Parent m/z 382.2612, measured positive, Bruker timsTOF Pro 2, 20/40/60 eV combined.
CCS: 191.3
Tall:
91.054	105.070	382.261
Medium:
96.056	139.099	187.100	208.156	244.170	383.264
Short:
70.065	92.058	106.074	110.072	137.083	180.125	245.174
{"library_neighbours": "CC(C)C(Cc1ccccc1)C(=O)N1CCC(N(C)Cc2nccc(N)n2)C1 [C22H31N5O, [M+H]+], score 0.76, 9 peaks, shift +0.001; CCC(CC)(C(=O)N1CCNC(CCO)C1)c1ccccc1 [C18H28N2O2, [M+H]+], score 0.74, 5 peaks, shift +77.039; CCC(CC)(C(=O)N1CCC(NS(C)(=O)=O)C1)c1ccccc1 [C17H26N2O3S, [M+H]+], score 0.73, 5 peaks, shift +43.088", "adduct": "[M+H]+", "formula": "C22H31N5O", "fragments": "244.170 C16H22NO+; 139.099 C6H11N4+; 91.054 C7H7+", "groups": "amide; tertiary amine; benzene ring; pyrrolidine; pyrimidine", "smiles": "CCC(C)C(C(=O)N1CCC(N(C)Cc2nccc(N)n2)C1)c1ccccc1"}
